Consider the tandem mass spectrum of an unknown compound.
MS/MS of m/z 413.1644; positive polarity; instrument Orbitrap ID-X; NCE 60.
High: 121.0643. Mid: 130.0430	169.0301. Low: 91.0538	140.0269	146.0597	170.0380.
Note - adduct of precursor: [M+H]+
Formula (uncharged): C21H24N4O3S
Molecular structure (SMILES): COc1ccc(CNC(=O)CSc2nnc(COc3ccccc3C)n2C)cc1
